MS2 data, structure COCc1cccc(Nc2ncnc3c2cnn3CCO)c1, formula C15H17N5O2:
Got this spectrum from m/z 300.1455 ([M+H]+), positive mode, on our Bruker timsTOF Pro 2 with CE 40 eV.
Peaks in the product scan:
mz,intensity,formula
79.054,9,C6H7+
106.065,25,C7H8N+
169.076,15,
223.086,13,
224.094,100,C12H10N5+
236.094,10,C13H10N5+
267.112,36,C14H13N5O+
268.120,76,C14H14N5O+
